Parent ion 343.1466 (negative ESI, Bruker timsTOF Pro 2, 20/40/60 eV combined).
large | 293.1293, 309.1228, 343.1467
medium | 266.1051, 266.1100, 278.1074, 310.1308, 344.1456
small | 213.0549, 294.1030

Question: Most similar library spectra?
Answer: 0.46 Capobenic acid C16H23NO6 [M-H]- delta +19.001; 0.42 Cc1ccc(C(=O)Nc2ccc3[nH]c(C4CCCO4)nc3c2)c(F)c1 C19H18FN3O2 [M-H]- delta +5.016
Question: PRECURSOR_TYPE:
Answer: [M-H]-
Question: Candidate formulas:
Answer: C19H21FN2O3 (+0.7 ppm), C16H22F2N2O4 (-2.6 ppm), C12H18F2N8O2 (+5.2 ppm), C13H30Cl2N4S (-8.6 ppm); 62 CHNOPSFCl formulas within 10 ppm
Question: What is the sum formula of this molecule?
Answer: C19H21FN2O3
Question: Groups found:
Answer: amide, methoxy, aniline nitrogen, benzene ring, pyrrolidine, aryl fluoride
Question: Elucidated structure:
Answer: COc1cc(OC)cc(C(=O)Nc2c(F)cccc2N2CCCC2)c1
